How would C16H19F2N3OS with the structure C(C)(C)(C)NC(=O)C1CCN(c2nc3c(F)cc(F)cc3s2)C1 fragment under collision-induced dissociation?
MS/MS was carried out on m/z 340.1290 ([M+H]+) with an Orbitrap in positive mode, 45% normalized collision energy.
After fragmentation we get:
284.0662: 0.20 "C12H12F2N3OS+" / 267.0394: 1.00 "C12H9F2N2OS+" / 249.0288: 0.13 "C12H7F2N2S+" / 239.0446: 0.03 "C11H9F2N2S+" / 57.0695: 0.18 "C4H9+"
